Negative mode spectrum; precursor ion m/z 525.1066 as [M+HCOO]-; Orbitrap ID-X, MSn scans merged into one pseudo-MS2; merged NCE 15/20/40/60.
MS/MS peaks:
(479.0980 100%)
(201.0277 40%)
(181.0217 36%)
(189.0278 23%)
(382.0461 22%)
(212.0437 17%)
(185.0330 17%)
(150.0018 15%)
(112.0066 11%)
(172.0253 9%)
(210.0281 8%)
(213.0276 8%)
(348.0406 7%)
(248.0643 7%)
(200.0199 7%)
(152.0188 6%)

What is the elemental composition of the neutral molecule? C21H19F3N4O4S. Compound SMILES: Cc1cc(CSc2ccccc2C(=O)NCCNc2ccc(C(F)(F)F)cc2[N+](=O)[O-])on1.
